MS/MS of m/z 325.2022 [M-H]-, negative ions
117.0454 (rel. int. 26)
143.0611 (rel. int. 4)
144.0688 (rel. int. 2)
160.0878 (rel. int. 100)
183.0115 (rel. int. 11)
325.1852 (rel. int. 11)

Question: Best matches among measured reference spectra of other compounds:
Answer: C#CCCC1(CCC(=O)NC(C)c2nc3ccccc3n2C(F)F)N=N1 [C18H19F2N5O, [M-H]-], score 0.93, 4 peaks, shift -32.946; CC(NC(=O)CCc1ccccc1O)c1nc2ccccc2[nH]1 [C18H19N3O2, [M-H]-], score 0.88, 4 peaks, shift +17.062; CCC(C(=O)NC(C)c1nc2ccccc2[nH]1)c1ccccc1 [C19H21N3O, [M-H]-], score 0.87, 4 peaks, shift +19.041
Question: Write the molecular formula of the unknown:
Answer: C19H26N4O
Question: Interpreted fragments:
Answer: 160.0878 C9H10N3-; 143.0611 C9H7N2-; 117.0454 C7H5N2-
Question: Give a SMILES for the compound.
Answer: C1(NC(=O)NC(C)c2nc3ccccc3[nH]2)CCC2CCCC2C1
Question: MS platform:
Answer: Orbitrap ID-X
Question: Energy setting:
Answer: merged NCE 20/30/45/60
